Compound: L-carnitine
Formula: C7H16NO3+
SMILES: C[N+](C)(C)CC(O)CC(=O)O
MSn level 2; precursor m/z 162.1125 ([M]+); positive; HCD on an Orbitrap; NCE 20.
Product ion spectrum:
- 30-100%: 162.1124
- 5-30%: 60.0805 102.0911 103.0387
- 0-5%: 85.0281
